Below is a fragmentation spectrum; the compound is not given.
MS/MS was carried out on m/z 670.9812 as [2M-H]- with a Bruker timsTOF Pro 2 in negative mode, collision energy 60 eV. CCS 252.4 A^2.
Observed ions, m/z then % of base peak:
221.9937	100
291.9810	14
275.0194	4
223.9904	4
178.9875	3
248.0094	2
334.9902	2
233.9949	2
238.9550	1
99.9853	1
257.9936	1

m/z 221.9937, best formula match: C8H4ClF3NO-. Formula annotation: C12H8ClF3N2O2S. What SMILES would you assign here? O=C(NCc1csc(=O)[nH]1)c1ccc(Cl)c(C(F)(F)F)c1.
